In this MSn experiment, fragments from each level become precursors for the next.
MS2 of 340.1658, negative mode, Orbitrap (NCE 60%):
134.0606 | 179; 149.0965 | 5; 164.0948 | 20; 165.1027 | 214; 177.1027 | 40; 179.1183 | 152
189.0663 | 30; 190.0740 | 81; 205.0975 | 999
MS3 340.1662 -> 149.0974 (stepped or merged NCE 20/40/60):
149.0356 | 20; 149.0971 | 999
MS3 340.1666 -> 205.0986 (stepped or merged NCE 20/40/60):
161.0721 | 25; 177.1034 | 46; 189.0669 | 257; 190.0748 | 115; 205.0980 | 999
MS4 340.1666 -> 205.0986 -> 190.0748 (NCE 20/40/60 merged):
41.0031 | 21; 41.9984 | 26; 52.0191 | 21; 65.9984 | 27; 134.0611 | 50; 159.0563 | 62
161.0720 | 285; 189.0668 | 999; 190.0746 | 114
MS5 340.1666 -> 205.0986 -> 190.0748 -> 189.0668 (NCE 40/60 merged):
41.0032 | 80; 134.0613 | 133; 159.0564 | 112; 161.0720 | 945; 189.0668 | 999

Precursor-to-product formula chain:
C19H22N3O3- -(C8H9NO)-> C11H13N2O2- -(CH3)-> C10H10N2O2- -(H)-> C10H9N2O2-
{"adduct": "[M-H]-", "formula": "C19H23N3O3", "smiles": "CC(=O)c1cccc(NC(=O)Cn2c(C)nc(C(C)(C)C)cc2=O)c1"}
